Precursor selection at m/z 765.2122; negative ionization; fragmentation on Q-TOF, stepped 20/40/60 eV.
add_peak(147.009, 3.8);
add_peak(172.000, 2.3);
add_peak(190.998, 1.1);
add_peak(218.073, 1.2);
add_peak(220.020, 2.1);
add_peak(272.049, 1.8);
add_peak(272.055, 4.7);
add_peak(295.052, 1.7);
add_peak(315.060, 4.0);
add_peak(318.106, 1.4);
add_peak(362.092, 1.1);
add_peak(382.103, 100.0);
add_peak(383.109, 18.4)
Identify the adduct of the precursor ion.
[2M-H]-
Candidate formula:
C17H16F3N3O4
Q: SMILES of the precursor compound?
c1(F)c(F)cc(C(=O)N2CC(OC)CC2c2nc(C3CC3)no2)c(F)c1O
